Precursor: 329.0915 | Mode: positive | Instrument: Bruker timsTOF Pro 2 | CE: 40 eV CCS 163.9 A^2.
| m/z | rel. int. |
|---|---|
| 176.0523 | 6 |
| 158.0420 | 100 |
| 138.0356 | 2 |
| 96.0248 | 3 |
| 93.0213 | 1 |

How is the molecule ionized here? [M+H]+. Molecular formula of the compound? C15H12F4N2O2. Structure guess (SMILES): C(F)(F)COc1ccnc(C(=O)N(C)c2ccc(F)c(F)c2)c1. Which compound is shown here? 4-(2,2-difluoroethoxy)-N-(3,4-difluorophenyl)-N-methylpyridine-2-carboxamide.
